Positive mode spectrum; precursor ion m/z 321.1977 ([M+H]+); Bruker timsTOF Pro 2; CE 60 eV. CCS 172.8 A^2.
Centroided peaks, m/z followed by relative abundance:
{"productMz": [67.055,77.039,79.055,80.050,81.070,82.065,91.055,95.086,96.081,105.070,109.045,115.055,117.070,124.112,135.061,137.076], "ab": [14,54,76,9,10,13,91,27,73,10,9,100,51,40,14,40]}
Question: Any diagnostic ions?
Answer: 91.055 = benzyl/tropylium; 77.039 = phenyl
Question: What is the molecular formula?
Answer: C18H25FN2O2
Question: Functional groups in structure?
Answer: alcohol, urea, benzene ring, piperidine, aryl fluoride
Question: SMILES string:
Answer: Cc1ccc(F)c(CCNC(=O)N2CCC(O)CC23CCC3)c1
